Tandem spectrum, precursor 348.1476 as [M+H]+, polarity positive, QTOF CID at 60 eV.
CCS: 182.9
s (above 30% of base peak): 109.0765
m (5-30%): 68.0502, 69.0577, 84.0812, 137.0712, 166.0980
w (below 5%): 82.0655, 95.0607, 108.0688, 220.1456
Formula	C18H22ClN3O2
Smiles	Cc1n[nH]c(C)c1CC(=O)N1CCCC(Oc2ccccc2Cl)C1
